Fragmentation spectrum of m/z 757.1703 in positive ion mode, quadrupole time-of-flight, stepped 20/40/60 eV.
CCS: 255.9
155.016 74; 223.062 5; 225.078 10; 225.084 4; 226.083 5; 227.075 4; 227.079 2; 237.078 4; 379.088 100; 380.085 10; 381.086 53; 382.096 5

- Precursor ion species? [2M+H]+
- State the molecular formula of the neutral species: C18H19ClN2O3S
- Main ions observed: 237.078 C12H14ClN2O+, 155.016 C7H7O2S+
- Identity: 4-({[1-(2-chlorophenyl)-2-oxopyrrolidin-3-yl](methyl)amino}methyl)-5-methylthiophene-2-carboxylic acid
- Predicted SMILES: C1(=O)C(N(C)Cc2cc(C(=O)O)sc2C)CCN1c1ccccc1Cl
